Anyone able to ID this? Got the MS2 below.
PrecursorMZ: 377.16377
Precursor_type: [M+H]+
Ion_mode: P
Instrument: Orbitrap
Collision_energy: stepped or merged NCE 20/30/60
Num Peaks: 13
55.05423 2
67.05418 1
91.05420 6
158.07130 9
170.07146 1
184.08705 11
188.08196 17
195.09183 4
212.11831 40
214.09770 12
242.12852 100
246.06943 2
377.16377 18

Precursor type [M+H]+; M(neutral) = 377.16377 - 1.0073 = 376.1565 Da.
formula_candidates=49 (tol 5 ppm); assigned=C18H24N4O3S; error=-1.1 ppm; rdbe=9
Reading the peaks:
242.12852 C14H16N3O+, loss of C4H9NO2S
214.09770 C12H12N3O+, loss of C6H13NO2S
212.11831 C13H14N3+, loss of C5H11NO3S
195.09183 C13H11N2+, loss of C5H14N2O3S
188.08196 C10H10N3O+, loss of C8H15NO2S
184.08705 C11H10N3+, loss of C7H15NO3S
158.07130 C9H8N3+, loss of C9H17NO3S
Substructure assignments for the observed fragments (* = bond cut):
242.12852 *C1CCCN(c2nc3c(cc2C#N)COCC3)C1
Conclusion: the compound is CN(C1CCCN(c2nc3c(cc2C#N)COCC3)C1)S(=O)(=O)C1CC1, formula C18H24N4O3S.
